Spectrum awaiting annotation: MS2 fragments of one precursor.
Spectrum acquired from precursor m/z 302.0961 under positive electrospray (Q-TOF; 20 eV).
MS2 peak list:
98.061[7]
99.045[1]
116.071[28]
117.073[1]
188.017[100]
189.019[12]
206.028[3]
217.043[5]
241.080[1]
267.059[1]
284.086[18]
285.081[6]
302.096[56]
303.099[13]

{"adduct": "[M+H]+", "neutral_mass": "301.0885", "precursor_ion": "C15H16N3O2S+", "fragments": "284.086 C15H14N3OS+, 188.017 C10H6NOS+, 98.061 C5H8NO+", "neutral_losses": "H2O (water) to 284.086", "formula": "C15H15N3O2S", "rdbe": "10", "smiles": "NC(=O)CC1CN(C(=O)c2ncsc2-c2ccccc2)C1"}
